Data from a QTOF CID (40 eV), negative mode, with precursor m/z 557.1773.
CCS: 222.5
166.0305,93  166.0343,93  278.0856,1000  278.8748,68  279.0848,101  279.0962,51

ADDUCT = [2M-H]-
FORMULA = C14H17NO3S
FRAGMENTS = 278.0856 C14H16NO3S-; 166.0343 C8H8NOS-
SMILES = O=C(NC1CCCC1C(=O)O)c1cc2c(s1)CCC2
NAME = rac-(1R,2S)-2-{4H,5H,6H-cyclopenta[b]thiophene-2-amido}cyclopentane-1-carboxylic acid
